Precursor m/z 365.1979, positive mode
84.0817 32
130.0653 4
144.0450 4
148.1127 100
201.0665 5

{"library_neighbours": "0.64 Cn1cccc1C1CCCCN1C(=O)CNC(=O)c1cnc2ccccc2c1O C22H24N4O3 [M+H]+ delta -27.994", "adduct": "[M+H]+", "formula": "C21H24N4O2", "fragments": "201.0665 C11H9N2O2+, 148.1127 C10H14N+, 144.0450 C9H6NO+, 130.0653 C9H8N+, 84.0817 C5H10N+", "groups": "amide, benzene ring, indole, piperidine", "smiles": "Cn1cccc1C1CCCCN1C(=O)CNC(=O)c1cc2ccccc2[nH]1", "instrument": "Bruker timsTOF Pro 2", "collision_energy": "20 eV", "ccs": "263.9"}
